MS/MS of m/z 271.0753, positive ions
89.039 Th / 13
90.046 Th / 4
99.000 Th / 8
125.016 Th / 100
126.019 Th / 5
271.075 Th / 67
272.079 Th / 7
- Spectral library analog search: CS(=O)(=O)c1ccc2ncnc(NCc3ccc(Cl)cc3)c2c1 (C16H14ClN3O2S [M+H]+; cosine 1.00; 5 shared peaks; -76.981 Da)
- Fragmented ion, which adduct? [M+H]+
- Possible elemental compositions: C11H11F5O2 (+0.4 ppm), C14H11ClN4 (+3.0 ppm), C8H12F2N2O6 (+6.2 ppm), C11H14F4OS (-7.9 ppm), C10H17Cl2FN2O (-8.0 ppm); 38 CHNOPSFCl formulas within 10 ppm
- Identify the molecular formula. C14H11ClN4
- Main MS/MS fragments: 125.016 C7H6Cl+; 90.046 C7H6+; 89.039 C7H5+
- Indicative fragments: 125.016 = chlorobenzyl
- Molecular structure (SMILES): Clc1cccc(CNc2ccc3nccnc3n2)c1
- Which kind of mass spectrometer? Bruker timsTOF Pro 2
- Energy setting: stepped 20/40/60 eV
- Collision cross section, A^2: 159.0
